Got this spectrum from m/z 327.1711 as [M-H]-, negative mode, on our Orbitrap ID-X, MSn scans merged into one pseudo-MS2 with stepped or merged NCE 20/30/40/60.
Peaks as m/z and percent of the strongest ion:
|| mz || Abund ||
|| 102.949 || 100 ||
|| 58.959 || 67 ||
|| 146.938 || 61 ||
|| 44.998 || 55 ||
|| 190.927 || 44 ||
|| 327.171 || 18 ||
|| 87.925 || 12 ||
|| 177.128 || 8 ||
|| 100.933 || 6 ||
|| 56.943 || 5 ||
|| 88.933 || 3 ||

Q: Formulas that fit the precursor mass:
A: C19H24N2O3 (-1.0 ppm), C11H28N4O5S (+1.0 ppm), C10H26FN6O3P (-1.3 ppm); 18 CHNOPSFCl formulas within 5 ppm
Q: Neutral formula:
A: C19H24N2O3
Q: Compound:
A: N'-[1-(2-furyl)ethylidene]-2-hydroxy-3,5-diisopropylbenzohydrazide
Q: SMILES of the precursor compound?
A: CC(=NNC(=O)c1cc(C(C)C)cc(C(C)C)c1O)c1ccco1
